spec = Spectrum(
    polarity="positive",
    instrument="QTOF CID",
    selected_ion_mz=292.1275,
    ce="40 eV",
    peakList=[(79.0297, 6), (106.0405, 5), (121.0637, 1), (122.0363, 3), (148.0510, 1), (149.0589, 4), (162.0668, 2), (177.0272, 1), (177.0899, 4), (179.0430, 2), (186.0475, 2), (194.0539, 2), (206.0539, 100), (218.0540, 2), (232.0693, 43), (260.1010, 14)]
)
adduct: [M+H]+
neutral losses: CH4O (methanol) to 260.1010
formula: C12H16F3N3O2
smiles: COC1CCN(c2ccc(OCC(F)(F)F)nn2)CC1
